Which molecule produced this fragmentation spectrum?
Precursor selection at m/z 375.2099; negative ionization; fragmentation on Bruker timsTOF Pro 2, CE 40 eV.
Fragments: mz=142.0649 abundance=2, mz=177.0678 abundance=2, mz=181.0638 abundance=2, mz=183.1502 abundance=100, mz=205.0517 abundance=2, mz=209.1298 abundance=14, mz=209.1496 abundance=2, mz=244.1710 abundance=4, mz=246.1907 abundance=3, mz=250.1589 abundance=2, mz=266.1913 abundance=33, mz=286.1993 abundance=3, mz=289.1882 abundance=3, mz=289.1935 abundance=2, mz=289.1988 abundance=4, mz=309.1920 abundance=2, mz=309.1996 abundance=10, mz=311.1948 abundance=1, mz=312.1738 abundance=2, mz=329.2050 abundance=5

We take [M+HCOO]-, so the intact neutral weighs 375.2099 - 44.9982 = 330.2117 Da.
Mass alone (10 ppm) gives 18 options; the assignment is C17H28F2N2O2, error -0.6 ppm, RDBE 4.
Fragment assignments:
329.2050 C17H27F2N2O2-, loss of formic acid from the adduct (CH2O2)
286.1993 C16H26F2NO-, loss of C2H3NO3
266.1913 C16H25FNO-, loss of C2H4FNO3
244.1710 C16H22NO-, loss of C2H7F2NO3
209.1298 C11H17N2O2-, loss of C7H12F2O2
183.1502 C10H19N2O-, loss of C8H10F2O3
The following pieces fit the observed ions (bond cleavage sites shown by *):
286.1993 *CN(CCC1CCCCC1)C(=O)C1CCCC(F)(F)C1
209.1298 *C(=O)N(CCC1CCCCC1)CC(N)=O
183.1502 *N(CCC1CCCCC1)CC(N)=O
What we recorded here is 2-[N-(2-cyclohexylethyl)-1-(3,3-difluorocyclohexyl)formamido]acetamide, with formula C17H28F2N2O2 and SMILES NC(=O)CN(CCC1CCCCC1)C(=O)C1CCCC(F)(F)C1.
